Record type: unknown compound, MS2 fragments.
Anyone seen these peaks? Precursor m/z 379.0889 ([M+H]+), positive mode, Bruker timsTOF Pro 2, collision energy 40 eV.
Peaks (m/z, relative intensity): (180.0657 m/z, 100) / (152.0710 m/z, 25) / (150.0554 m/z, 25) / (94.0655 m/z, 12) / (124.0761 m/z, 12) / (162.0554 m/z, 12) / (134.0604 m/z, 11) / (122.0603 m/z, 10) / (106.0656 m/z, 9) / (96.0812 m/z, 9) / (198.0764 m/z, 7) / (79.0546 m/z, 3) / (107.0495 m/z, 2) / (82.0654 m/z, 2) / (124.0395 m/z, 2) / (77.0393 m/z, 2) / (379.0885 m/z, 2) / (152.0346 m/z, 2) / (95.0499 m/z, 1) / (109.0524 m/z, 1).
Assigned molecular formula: C18H19ClN2O3S. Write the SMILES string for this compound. O=C(c1coc(C2CCOCC2)n1)N1CCCSc2ccc(Cl)cc21.
